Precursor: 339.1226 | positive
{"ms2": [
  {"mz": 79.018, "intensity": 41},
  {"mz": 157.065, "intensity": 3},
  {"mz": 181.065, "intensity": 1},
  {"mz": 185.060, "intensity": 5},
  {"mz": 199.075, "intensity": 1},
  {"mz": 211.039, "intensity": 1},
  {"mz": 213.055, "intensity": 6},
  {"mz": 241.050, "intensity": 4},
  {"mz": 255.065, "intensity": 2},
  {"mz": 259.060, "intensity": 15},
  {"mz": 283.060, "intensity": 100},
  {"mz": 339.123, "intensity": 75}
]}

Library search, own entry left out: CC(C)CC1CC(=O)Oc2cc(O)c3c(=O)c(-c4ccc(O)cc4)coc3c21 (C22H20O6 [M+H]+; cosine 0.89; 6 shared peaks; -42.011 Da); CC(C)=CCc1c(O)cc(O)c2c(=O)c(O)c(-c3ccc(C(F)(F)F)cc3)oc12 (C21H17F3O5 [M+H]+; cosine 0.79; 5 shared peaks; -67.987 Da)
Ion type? [M+H]+
Uncharged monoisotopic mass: 338.1154
So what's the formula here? C20H18O5
Losses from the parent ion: C4H8 (butene) to 283.060
Class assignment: Phenylpropanoids and polyketides / Isoflavonoids
Biosynthetic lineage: Shikimates and Phenylpropanoids; Isoflavonoids
Anyone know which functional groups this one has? phenol; benzene ring; prenyl
Inferred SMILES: CC(C)=CCc1c(O)cc(O)c2c(=O)c(-c3ccc(O)cc3)coc12
Compound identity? Lupiwighteone
Which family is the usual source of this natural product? Fabaceae
MS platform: Orbitrap ID-X
Which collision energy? merged NCE 20/45/60
